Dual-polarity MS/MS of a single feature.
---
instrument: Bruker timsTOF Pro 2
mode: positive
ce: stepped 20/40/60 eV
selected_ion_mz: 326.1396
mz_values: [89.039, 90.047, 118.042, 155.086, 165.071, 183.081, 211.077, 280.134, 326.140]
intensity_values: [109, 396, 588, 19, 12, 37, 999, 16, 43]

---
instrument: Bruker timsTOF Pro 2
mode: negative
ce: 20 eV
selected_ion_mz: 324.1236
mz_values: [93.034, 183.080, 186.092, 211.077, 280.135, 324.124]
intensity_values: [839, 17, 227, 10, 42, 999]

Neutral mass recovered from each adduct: 325.1323 from 326.1396 as [M+H]+; 325.1309 from 324.1236 as [M-H]-.
Q: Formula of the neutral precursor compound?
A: C19H19NO4
Q: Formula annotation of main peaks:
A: from the [M-H]- precursor, 280.135 C18H18NO2-; 186.092 C12H12NO-; 93.034 C6H5O-
Q: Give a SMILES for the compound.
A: O=C(O)C1CCCN1C(=O)c1ccc(COc2ccccc2)cc1
